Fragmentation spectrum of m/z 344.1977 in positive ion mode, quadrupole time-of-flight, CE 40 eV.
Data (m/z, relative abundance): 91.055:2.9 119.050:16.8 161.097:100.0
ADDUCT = [M+H]+
CANDIDATE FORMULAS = C16H32ClF2NS (-2.3 ppm), C19H25N3O3 (+2.4 ppm), C17H27F2N3S (+3.1 ppm), C15H29F3NO2P (+4.7 ppm), C11H30ClN7OS (-4.9 ppm); 39 CHNOPSFCl formulas within 10 ppm
FORMULA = C19H25N3O3
FRAGMENTS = 161.097 C11H13O+; 119.050 C8H7O+
SMILES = COC1CC(c2nnc(C)o2)N(Cc2cccc3c2OC(C)(C)C3)C1
